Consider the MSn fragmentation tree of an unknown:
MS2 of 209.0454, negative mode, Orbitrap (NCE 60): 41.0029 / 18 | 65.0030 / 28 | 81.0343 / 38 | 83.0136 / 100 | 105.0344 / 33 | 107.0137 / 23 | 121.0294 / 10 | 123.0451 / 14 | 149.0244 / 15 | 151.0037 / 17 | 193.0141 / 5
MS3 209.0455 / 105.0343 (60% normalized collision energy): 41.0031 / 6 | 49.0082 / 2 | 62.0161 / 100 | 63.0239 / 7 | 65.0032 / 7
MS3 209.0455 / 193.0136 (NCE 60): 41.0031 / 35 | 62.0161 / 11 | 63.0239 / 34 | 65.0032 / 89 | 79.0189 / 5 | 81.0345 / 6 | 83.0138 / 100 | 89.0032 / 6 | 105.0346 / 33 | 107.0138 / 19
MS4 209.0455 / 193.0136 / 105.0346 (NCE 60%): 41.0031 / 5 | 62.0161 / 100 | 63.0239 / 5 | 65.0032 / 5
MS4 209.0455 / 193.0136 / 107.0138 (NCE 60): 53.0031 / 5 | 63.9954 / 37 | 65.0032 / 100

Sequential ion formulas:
C10H9O5-, minus C3H4O4 gives C7H5O-
C10H9O5-, minus CH4 gives C9H5O5-, minus C2O4 gives C7H5O-
C10H9O5-, minus CH4 gives C9H5O5-, minus C3H2O3 gives C6H3O2-
Which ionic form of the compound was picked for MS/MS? [M-H]-
Best-fit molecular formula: C10H10O5
Which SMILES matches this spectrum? CC(=O)c1c(O)cc(O)c(C(C)=O)c1O
Title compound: 2,4-Diacetylphloroglucinol
